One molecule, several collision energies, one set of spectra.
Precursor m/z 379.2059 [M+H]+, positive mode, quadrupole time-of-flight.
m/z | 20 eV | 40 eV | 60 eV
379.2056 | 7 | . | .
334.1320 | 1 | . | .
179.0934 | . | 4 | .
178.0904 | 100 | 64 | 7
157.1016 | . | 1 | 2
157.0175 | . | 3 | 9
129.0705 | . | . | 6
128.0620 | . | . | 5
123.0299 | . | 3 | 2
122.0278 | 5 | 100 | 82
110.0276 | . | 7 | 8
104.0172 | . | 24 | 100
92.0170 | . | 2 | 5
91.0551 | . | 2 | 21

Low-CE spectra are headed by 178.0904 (C7H16NO2S+); high-CE spectra are headed by 104.0172 (C3H6NOS+).
1. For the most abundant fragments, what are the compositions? 178.0904 C7H16NO2S+, 122.0278 C3H8NO2S+, 104.0172 C3H6NOS+, 91.0551 C7H7+
2. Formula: C20H30N2O3S
3. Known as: 7,7-dimethyl-1,1-dioxo-N-[(2-phenylcyclopentyl)methyl]-1lambda6,4-thiazepane-4-carboxamide
4. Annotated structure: CC1(C)CCN(C(=O)NCC2CCCC2c2ccccc2)CCS1(=O)=O
